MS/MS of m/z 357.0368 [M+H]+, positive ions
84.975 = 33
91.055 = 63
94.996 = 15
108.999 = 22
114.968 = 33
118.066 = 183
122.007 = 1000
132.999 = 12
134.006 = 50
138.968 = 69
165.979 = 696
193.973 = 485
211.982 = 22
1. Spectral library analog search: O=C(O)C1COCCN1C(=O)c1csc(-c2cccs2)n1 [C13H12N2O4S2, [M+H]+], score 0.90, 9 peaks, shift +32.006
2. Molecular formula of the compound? C17H12N2O3S2
3. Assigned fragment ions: 193.973 C8H4NOS2+; 165.979 C7H4NS2+; 118.066 C8H8N+; 91.055 C7H7+
4. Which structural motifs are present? carboxylic acid; amide; benzene ring; thiophene; thiazole
5. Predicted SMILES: O=C(O)C1CN(C(=O)c2csc(-c3ccsc3)n2)c2ccccc21
6. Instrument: Bruker timsTOF Pro 2
7. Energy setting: 60 eV
8. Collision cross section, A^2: 176.8
